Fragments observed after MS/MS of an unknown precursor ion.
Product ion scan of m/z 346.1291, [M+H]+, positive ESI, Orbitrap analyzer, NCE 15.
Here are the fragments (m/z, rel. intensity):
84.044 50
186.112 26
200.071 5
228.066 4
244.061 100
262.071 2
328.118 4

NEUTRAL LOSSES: H2O (water) to 328.118
FORMULA: C18H19NO6
SMILES: C1(C)=C(C(=O)OCC2CCCO2)C2(O)C(=O)c3ccccc3C2(O)N1
